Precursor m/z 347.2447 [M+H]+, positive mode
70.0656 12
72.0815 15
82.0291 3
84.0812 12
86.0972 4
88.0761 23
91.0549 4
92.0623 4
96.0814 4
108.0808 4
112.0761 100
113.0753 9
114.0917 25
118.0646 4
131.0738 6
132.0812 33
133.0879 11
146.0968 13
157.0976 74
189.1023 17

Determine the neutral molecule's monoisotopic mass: 346.2369
Formula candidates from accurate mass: C19H30N4O2 (+1.6 ppm), C17H35N2O3P (-3.2 ppm), C14H30F4N4O (+5.3 ppm); 17 CHNOPSFCl formulas within 10 ppm
Predicted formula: C19H30N4O2
Diagnostic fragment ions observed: 84.0812 = tetrahydropyridinium (piperidine type)
What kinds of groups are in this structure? tertiary amine, aniline nitrogen, urea, benzene ring, piperidine, morpholine
Resolved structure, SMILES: CN1CCOC(CNC(=O)N2CCC(N(C)c3ccccc3)CC2)C1
Which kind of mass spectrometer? Bruker timsTOF Pro 2
Energy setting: 60 eV
Collision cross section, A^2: 188.6
